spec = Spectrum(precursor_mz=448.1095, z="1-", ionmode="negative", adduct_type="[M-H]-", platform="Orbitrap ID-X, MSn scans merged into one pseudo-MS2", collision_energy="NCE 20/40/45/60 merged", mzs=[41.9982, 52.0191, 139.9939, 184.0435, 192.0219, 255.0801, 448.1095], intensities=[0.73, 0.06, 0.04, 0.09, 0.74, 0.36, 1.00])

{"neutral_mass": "449.1176", "formula": "C21H24ClN3O4S", "rdbe": "11", "groups": "amide, lactam, sulfonamide, benzene ring, aryl chloride", "smiles": "CCN(CC)S(=O)(=O)c1ccc(C(=O)NC2CC(=O)N(c3ccc(Cl)cc3)C2)cc1"}
